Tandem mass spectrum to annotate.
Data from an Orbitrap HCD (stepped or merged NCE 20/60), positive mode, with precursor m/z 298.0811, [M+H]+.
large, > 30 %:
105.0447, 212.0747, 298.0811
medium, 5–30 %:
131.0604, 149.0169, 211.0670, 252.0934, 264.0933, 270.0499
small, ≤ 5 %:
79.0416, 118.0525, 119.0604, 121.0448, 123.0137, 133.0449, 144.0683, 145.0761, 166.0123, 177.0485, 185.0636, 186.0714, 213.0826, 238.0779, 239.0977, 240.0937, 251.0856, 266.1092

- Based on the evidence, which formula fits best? C16H12FN3S
- Output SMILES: c1cc(F)ccc1-c1nc2n(c1-c1ccncc1)CCS2
